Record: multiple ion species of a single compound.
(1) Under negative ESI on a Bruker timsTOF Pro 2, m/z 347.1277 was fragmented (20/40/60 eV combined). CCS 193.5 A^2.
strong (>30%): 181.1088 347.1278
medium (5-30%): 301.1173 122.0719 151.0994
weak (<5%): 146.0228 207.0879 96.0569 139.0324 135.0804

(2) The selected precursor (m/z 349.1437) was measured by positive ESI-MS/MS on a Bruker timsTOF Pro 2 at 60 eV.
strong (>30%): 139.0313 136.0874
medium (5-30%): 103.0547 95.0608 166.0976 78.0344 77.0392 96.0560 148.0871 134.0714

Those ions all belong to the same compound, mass 348.1350 from 347.1277 as [M-H]-, 348.1364 from 349.1437 as [M+H]+.
1. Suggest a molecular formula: C17H21ClN4O2
2. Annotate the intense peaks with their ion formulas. from the [M+H]+ precursor, 166.0976 C8H12N3O+, 139.0313 C8H8Cl+, 136.0874 C7H10N3+, 103.0547 C8H7+, 78.0344 C5H4N+
3. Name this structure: 2-(2-chloro-6-methylphenyl)-N-{[(2S,3S)-2-(5-methyl-4H-1,2,4-triazol-3-yl)oxolan-3-yl]methyl}acetamide
4. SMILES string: Cc1nnc(C2OCCC2CNC(=O)Cc2c(C)cccc2Cl)[nH]1
